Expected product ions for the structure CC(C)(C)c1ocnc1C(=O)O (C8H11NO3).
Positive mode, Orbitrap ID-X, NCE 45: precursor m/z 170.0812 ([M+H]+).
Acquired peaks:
MZ = { 42.0337, 57.0696, 68.0127, 70.0284, 114.0182, 126.0909, 155.0571, 170.0809 };
rel = { 33, 41, 14, 86, 100, 7, 9, 26 };
